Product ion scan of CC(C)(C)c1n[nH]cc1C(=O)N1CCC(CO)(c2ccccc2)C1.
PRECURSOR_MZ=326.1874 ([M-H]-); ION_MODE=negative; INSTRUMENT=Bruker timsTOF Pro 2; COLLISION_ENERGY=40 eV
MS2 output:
strong (>30%): 123.093 [C7H11N2-] 178.099 [C9H12N3O-]
medium (5-30%): 117.070 [C9H9-] 166.098 [C8H12N3O-] 296.177 [C18H22N3O-]
weak (<5%): 107.062 [C6H7N2-] 108.034 [C5H4N2O-] 294.162 [C18H20N3O-] 326.189 [C19H24N3O2-]
CCS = 183.3
